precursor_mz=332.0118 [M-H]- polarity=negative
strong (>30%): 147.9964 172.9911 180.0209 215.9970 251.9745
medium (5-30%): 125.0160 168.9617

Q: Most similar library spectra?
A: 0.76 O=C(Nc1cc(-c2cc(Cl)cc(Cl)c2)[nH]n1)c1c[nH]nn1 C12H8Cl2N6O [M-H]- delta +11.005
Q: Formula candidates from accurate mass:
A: C11H9ClF5NO3 (-0.1 ppm), C14H9Cl2N5O (+2.0 ppm), C11H13Cl2N5OS (-8.1 ppm), C12H2F3N7O2 (-9.4 ppm); 91 CHNOPSFCl formulas within 10 ppm
Q: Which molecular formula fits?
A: C14H9Cl2N5O
Q: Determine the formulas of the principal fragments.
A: 251.9745 C10H4Cl2N3O-, 215.9970 C10H3ClN3O-, 180.0209 C10H2N3O-, 172.9911 C9H2ClN2-
Q: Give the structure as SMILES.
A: O=C(Nc1cc(-c2cc(Cl)cc(Cl)c2)[nH]n1)c1ccncn1
Q: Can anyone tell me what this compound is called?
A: N-[5-(3,5-dichlorophenyl)-1H-pyrazol-3-yl]pyrimidine-4-carboxamide
Q: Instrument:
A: Bruker timsTOF Pro 2
Q: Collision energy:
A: 60 eV
Q: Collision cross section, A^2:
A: 176.5
